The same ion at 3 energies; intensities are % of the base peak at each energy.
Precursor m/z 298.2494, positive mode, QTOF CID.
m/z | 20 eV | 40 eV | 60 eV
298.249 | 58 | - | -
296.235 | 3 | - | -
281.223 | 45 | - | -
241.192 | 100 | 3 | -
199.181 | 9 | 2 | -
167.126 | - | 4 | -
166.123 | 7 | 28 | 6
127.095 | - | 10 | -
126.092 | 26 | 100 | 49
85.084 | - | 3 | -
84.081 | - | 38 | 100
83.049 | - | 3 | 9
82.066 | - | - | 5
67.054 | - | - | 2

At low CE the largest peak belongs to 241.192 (C13H25N2O2+); by high CE, 84.081 (C5H10N+) is largest.
1. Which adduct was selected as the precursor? [M+H]+
2. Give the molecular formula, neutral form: C16H31N3O2
3. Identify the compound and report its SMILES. CC(C)(N)CC(=O)N1CCCC1CN1CC(C)OC(C)C1
4. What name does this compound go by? 3-amino-1-{2-[(2,6-dimethylmorpholin-4-yl)methyl]pyrrolidin-1-yl}-3-methylbutan-1-one
